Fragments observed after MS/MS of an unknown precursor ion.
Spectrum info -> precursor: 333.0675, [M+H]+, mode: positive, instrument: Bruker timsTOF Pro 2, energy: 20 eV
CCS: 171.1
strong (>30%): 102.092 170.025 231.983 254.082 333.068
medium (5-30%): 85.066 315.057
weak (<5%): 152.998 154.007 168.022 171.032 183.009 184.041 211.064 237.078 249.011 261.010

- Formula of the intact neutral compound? C13H17ClN2O4S
- Connectivity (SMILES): CS(=O)(=O)Nc1ccc(Cl)cc1C(=O)NCC1CCCO1
